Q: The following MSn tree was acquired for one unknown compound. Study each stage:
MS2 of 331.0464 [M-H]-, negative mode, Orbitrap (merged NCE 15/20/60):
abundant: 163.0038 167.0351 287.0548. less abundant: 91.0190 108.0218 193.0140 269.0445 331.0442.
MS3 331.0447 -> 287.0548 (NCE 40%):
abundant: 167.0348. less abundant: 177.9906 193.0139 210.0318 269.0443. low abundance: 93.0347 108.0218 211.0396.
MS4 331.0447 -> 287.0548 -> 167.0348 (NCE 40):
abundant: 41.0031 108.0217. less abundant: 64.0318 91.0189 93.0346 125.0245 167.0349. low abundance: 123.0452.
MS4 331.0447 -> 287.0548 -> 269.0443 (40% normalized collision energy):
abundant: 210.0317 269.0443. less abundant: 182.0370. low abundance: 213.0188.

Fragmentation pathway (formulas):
C16H11O8- -(CO2)-> C15H11O6- -(C7H4O2)-> C8H7O4-
C16H11O8- -(CO2)-> C15H11O6- -(H2O)-> C15H9O5-
Question: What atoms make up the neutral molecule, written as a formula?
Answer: C16H12O8
Question: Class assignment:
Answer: Benzophenones
Question: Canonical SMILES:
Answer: COC(=O)c1cc(O)c(C(=O)c2c(O)cccc2C(=O)O)c(O)c1
